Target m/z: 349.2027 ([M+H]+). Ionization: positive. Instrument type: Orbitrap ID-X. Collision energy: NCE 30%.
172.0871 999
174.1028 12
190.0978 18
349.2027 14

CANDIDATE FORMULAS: C21H24N4O (+1.2 ppm), C18H25FN4O2 (-2.1 ppm), C10H27ClF2N8O (-2.9 ppm), C13H28N6O3S (+3.1 ppm), C17H32O5S (-4.7 ppm); 18 CHNOPSFCl formulas within 5 ppm
FORMULA: C21H24N4O
PRECURSOR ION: C21H25N4O+
FRAGMENTS: 172.0871 C10H10N3+
SMILES: c1ccc2c(c1)CCCC2(O)CNCc1cn(C)nc1-c1ccncc1
